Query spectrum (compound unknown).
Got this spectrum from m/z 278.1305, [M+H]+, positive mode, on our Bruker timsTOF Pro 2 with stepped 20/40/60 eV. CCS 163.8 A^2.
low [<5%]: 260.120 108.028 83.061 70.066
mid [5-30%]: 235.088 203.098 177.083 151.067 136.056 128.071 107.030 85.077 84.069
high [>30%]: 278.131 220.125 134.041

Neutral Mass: 277.1227
Precursor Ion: C14H17FN3O2+
Fragments: 235.088 C12H12FN2O2+, 220.125 C12H15FN3+, 203.098 C12H12FN2+, 177.083 C10H10FN2+, 134.041 C8H5FN+, 128.071 C6H10NO2+, 107.030 C7H4F+, 85.077 C4H9N2+
Formula: C14H16FN3O2
Smiles: N#Cc1ccc(F)cc1CN1CCN(C(=O)CO)CC1
